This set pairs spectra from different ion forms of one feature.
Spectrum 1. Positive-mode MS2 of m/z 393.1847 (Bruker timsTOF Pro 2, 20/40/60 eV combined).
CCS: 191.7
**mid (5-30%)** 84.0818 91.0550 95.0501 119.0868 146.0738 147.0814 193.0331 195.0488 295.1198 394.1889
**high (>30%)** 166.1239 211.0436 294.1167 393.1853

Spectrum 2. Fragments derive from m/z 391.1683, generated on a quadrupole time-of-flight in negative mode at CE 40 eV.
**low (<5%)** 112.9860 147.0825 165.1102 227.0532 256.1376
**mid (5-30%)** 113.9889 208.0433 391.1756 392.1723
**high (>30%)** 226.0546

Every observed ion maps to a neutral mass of 392.1774 from 393.1847 as [M+H]+; 392.1756 from 391.1683 as [M-H]-.
Molecular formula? C20H28N2O4S. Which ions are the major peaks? from the [M+H]+ precursor, 294.1167 C15H20NO3S+; 211.0436 C10H11O3S+; 166.1239 C10H16NO+; 119.0868 C9H11+; 84.0818 C5H10N+. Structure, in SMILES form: CC1(C)Cc2cccc(S(=O)(=O)NC3(C(=O)NCC4CC4)CCCC3)c2O1.
